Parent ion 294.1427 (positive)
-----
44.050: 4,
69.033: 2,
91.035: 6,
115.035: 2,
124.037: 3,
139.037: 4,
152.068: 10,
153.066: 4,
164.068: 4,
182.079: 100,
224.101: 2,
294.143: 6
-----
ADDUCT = [M+H]+
FORMULA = C12H18F3N3O2
RDBE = 4
GROUPS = alcohol; tertiary amine; piperidine; trifluoromethyl
SMILES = CCCc1nc(CN2CCCC(O)(C(F)(F)F)C2)no1
INSTRUMENT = Orbitrap ID-X
COLLISION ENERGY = merged NCE 20/30/60
